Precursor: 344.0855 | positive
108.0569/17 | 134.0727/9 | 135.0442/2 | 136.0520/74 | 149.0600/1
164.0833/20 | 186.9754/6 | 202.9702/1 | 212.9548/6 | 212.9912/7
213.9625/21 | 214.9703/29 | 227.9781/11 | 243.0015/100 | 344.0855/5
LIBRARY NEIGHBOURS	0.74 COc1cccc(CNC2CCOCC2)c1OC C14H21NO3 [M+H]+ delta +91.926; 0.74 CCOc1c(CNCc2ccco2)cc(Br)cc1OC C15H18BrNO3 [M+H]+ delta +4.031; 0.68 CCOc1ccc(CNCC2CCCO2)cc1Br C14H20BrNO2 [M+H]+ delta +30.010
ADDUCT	[M+H]+
FORMULA	C15H22BrNO3
FRAGMENTS	243.0015 C10H12BrO2+; 227.9781 C9H9BrO2+; 214.9703 C8H8BrO2+; 213.9625 C8H7BrO2+; 212.9912 C9H10BrO+; 212.9548 C8H6BrO2+; 164.0833 C10H12O2+; 134.0727 C9H10O+
SMILES	CCOc1c(CNCC2CCCO2)cc(Br)cc1OC
NAME	N-(5-bromo-2-ethoxy-3-methoxybenzyl)-N-(tetrahydro-2-furanylmethyl)amine
INSTRUMENT	Orbitrap ID-X
COLLISION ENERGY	NCE 30
